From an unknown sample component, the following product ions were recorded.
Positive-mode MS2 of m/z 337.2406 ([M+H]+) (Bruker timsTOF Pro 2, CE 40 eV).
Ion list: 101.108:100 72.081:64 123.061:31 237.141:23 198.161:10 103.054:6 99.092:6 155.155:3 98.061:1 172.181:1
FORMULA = C18H29FN4O
SMILES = CN1CCN(C(C)(C)CNC(=O)NCCc2ccc(F)cc2)CC1
